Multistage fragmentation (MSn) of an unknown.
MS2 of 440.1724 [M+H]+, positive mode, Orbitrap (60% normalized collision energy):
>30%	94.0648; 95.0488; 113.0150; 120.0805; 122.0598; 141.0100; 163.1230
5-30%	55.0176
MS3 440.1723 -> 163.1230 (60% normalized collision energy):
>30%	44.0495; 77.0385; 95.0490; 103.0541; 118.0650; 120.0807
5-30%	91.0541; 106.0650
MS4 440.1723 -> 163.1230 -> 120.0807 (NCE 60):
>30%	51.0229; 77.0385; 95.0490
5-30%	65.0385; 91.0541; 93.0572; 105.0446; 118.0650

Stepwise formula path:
C24H27ClN3O3+ -(C14H12ClNO3)-> C10H15N2+ -(C2H5N)-> C8H10N+
1. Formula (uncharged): C24H26ClN3O3
2. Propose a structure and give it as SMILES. O=C(COc1ccc(Cl)cc1)NCC(c1ccco1)N1CCN(c2ccccc2)CC1
